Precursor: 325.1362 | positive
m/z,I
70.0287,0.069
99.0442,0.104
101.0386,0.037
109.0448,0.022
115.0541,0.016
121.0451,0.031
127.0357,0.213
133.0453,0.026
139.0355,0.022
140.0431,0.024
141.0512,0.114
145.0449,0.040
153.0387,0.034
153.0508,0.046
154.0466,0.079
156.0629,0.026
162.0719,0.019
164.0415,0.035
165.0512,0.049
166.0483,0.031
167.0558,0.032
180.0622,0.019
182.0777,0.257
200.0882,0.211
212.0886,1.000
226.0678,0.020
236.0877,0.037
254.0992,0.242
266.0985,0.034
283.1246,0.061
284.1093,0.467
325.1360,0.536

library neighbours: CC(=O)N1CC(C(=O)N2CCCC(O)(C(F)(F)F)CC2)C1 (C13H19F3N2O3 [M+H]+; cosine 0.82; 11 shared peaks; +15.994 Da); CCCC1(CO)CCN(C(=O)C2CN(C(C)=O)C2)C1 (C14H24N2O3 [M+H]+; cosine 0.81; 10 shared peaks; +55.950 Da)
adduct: [M+H]+
formula: C16H18F2N2O3
fragments: 254.0992 C13H14F2NO2+, 212.0886 C11H12F2NO+, 200.0882 C10H12F2NO+, 182.0777 C10H10F2N+, 154.0466 C8H6F2N+, 141.0512 C8H7F2+, 127.0357 C7H5F2+, 99.0442 C5H7O2+
smiles: CC(=O)N1CC(C(=O)N2CCOC(c3ccc(F)c(F)c3)C2)C1
name: 1-{3-[2-(3,4-difluorophenyl)morpholine-4-carbonyl]azetidin-1-yl}ethan-1-one
instrument: Bruker timsTOF Pro 2
collision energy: stepped 20/40/60 eV
ccs: 170.7
